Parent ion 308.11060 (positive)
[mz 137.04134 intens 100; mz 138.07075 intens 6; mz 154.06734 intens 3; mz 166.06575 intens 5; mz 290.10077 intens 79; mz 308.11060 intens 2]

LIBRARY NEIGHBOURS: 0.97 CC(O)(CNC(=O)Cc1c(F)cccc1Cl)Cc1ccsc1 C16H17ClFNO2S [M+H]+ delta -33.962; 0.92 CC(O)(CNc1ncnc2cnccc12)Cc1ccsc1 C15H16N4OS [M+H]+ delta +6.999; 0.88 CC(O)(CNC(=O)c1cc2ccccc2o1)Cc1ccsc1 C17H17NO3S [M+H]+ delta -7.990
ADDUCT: [M+H]+
NEUTRAL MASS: 307.1042
FORMULA: C16H18FNO2S
FRAGMENTS: 290.10077 C16H17FNOS+, 166.06575 C9H9FNO+, 138.07075 C8H9FN+, 137.04134 C8H9S+
SMILES: CC(O)(CNC(=O)Cc1ccc(F)cc1)Cc1ccsc1
INSTRUMENT: Orbitrap ID-X
COLLISION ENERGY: NCE 15%
